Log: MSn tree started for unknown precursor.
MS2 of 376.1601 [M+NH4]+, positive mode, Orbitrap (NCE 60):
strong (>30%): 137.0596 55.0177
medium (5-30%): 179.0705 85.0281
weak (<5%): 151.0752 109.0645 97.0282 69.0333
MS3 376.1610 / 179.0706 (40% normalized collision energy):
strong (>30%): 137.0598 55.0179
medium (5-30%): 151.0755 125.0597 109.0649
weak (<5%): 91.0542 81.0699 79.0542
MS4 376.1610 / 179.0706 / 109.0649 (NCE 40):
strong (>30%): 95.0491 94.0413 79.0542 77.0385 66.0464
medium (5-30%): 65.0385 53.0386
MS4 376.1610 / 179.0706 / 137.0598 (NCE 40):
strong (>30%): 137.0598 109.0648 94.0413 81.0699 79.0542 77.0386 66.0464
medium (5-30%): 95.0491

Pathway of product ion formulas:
C16H26NO9+, minus C6H15NO6 gives C10H11O3+, minus C3H2O2 gives C7H9O+
C16H26NO9+, minus C6H15NO6 gives C10H11O3+, minus C2H2O gives C8H9O2+
1. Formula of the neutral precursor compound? C16H22O9
2. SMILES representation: COc1ccc(CCC(=O)O)c(OC2OC(CO)C(O)C(O)C2O)c1
